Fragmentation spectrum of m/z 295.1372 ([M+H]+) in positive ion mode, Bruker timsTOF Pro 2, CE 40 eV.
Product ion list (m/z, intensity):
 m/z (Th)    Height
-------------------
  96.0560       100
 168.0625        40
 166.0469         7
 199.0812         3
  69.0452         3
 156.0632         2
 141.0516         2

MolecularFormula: C14H16F2N4O
Structure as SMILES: Cn1ncc(CN2CCOC(c3ccc(F)cc3F)C2)n1
